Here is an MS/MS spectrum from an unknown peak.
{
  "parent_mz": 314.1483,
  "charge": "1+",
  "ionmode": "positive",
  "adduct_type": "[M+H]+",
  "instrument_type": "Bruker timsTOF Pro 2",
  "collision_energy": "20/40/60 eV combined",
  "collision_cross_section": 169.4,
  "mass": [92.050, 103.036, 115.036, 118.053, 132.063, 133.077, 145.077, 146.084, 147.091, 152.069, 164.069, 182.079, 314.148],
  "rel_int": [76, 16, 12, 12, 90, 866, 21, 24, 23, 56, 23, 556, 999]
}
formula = C15H18F3N3O
groups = alcohol, tertiary amine, pyridine, piperidine, imidazole, trifluoromethyl
smiles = Cc1cccn2c(CN3CCC(O)(C(F)(F)F)CC3)cnc12
